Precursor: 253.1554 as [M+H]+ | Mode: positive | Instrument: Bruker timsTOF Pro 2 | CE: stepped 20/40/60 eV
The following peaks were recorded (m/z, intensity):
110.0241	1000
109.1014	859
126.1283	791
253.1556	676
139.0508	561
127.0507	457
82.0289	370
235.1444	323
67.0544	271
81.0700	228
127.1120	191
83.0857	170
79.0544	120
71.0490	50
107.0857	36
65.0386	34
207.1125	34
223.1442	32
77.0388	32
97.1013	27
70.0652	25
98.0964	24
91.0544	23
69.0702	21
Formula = C13H20N2O3
Smiles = CC(C)C1OCCC1CNC(=O)Cc1ccon1
